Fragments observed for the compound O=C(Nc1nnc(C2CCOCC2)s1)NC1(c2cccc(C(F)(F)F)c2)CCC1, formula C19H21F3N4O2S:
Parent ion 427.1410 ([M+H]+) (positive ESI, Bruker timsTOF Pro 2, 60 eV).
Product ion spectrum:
DOMINANT: 159.0455 / 168.0602 / 186.0707
INTERMEDIATE: 75.0021 / 126.0380 / 128.0285 / 130.0785 / 140.0291 / 142.0441 / 151.0359 / 156.0600 / 164.0440 / 166.0442 / 171.0427 / 179.0677 / 199.0741
